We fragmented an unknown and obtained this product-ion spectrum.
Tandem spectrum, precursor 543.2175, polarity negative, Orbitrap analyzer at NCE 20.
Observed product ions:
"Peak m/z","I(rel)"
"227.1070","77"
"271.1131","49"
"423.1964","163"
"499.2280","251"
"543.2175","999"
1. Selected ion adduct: [M-H]-
2. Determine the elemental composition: C33H33FO6
3. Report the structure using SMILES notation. C(COc1cc(O)c(-c2ccc(F)cc2)cc1CC)COc1cccc(Oc2ccccc2C(=O)O)c1CCC
4. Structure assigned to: Etalocib
